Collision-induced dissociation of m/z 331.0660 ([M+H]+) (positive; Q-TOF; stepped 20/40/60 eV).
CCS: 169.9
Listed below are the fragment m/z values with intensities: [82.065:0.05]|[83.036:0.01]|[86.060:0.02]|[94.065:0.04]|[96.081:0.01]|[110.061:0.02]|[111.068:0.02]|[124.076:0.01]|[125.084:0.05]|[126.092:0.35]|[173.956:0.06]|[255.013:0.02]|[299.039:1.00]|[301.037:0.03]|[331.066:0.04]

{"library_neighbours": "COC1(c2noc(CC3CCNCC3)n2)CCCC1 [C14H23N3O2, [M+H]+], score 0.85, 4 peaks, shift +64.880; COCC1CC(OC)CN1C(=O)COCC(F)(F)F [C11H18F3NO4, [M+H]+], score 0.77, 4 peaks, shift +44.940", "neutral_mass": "330.0579", "formula": "C13H19BrN2O3", "fragments": "299.039 C12H16BrN2O2+; 173.956 C5H5BrNO+; 126.092 C7H12NO+; 125.084 C7H11NO+; 94.065 C6H8N+; 82.065 C5H8N+", "neutral_losses": "CH4O (methanol) to 299.039", "groups": "methoxy; tertiary amine; pyridine; pyrrolidine; aryl bromide", "smiles": "C(CN1CCC(Oc2cncc(Br)c2)C1)(OC)OC"}
